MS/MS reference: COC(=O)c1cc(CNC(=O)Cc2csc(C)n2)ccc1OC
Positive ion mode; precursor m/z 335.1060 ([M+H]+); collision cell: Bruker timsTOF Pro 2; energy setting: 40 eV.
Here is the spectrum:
<5%	91.0541 [C7H7+] 112.0215 [C5H6NS+] 119.0495 [C8H7O+]
5-30%	133.0289 [C8H5O2+] 149.0603 [C9H9O2+]
>30%	179.0710 [C10H11O3+]
